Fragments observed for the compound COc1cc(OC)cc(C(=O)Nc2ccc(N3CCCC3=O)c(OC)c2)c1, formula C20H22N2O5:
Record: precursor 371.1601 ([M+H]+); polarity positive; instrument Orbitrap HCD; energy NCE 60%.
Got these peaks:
69.0332 (6), 77.0382 (3), 79.0538 (3), 95.0487 (4), 109.0645 (5), 122.0358 (24), 124.0515 (4), 125.0593 (9), 135.0549 (4), 137.0593 (12), 139.0751 (3), 151.0387 (4), 155.0699 (59), 165.0543 (100), 205.0969 (2), 300.1112 (3)
